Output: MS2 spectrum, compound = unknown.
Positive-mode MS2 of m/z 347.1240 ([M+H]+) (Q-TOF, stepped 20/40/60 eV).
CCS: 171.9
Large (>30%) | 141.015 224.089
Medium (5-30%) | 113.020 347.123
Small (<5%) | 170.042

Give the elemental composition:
C15H20F2N2O3S
Report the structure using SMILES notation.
CCS(=O)(=O)N(C)C1CCN(C(=O)c2ccc(F)cc2F)CC1
Name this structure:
N-[1-(2,4-difluorobenzoyl)piperidin-4-yl]-N-methylethane-1-sulfonamide
